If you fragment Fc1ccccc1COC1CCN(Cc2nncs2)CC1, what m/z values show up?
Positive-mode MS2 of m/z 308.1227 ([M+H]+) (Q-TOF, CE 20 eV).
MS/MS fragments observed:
98.0973 [6.2]; 109.0456 [7.2]; 222.1294 [100.0]; 308.1228 [4.3]
